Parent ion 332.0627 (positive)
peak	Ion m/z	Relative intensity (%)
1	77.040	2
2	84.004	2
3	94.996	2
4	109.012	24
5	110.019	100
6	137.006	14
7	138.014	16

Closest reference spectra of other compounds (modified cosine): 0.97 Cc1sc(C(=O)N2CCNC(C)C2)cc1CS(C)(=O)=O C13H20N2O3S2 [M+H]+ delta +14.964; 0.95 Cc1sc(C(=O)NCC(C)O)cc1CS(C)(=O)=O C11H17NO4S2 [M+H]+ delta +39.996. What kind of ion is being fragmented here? [M+H]+. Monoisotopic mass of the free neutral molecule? 331.0548. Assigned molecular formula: C13H17NO5S2. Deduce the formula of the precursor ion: C13H18NO5S2+. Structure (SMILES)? Cc1sc(C(=O)N2CCCC2C(=O)O)cc1CS(C)(=O)=O. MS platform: Bruker timsTOF Pro 2. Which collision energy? 60 eV. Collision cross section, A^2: 174.2.
